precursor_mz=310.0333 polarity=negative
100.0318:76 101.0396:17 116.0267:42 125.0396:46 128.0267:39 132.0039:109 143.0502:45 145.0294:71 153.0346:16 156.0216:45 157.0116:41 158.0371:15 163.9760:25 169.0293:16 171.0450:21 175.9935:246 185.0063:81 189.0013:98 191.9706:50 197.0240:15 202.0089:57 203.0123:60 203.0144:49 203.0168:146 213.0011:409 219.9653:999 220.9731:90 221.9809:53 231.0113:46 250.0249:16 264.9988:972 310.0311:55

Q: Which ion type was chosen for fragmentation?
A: [M]-
Q: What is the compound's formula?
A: C14H14O4S2
Q: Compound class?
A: Naphthalenes / Naphthoquinones
Q: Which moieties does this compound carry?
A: ketone; alcohol; thioether; benzene ring
Q: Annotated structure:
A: O=C1C(SCCO)=C(SCCO)C(=O)c2ccccc21
Q: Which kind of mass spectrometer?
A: Orbitrap ID-X, MSn scans merged into one pseudo-MS2
Q: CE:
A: stepped or merged NCE 20/30/40/60
